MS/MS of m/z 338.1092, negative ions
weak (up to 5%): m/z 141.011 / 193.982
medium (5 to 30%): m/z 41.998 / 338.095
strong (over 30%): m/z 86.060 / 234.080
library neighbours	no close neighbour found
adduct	[M-H]-
neutral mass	339.1172
formula	C16H22ClN3OS
precursor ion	C16H21ClN3OS-
diagnostic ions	41.998 = cyanate
smiles	CC(C)C(=O)NC(=S)Nc1cccc(Cl)c1N1CCCCC1
instrument	Orbitrap ID-X, MSn scans merged into one pseudo-MS2
collision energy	stepped or merged NCE 20/30/40/60
